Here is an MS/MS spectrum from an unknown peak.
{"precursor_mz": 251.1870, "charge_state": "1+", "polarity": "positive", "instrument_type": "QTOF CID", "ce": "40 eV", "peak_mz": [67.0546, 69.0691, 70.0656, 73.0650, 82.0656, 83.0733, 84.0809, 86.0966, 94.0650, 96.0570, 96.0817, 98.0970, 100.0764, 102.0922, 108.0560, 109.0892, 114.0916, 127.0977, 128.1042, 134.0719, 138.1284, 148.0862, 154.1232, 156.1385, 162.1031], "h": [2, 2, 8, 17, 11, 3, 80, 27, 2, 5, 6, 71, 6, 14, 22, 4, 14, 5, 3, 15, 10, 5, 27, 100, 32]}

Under [M+H]+, neutral M equals 251.1870 - 1.0073 = 250.1797 Da.
The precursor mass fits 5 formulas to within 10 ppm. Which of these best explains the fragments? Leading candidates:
C13H22N4O +1.4 ppm, 100%
C10H23FN4O2 -3.1 ppm, 75%
C11H27N2O2P -5.2 ppm, 87%
C12H27ClN2O -5.9 ppm, 26%
C13H22N4O explains m/z 148.0862 as C8H10N3+, a fragment for which C11H27N2O2P has no subformula.
Fragment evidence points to C13H22N4O; deviation +1.4 ppm, 5 rings plus double bonds.
Which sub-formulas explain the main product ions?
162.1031 C9H12N3+, loss of C4H11NO
156.1385 C9H18NO+, loss of C4H5N3
154.1232 C9H16NO+, loss of C4H7N3
134.0719 C7H8N3+, loss of C6H15NO
108.0560 C5H6N3+, loss of C8H17NO
98.0970 C6H12N+, loss of C7H11N3O
86.0966 C5H12N+, loss of C8H11N3O
84.0809 C5H10N+, loss of C8H13N3O; tetrahydropyridinium (piperidine type)
73.0650 C4H9O+, loss of C9H14N4
Fragment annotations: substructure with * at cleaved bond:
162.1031 *CCC(CC*)Nc1cccnn1
156.1385 *C1CCN(CC(O)CC)CC1
154.1232 *C1CCN(CC(O)CC)CC1
108.0560 *C(*)Nc1cccnn1
The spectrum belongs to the C13H22N4O compound CCC(O)CN1CCC(Nc2cccnn2)CC1.
This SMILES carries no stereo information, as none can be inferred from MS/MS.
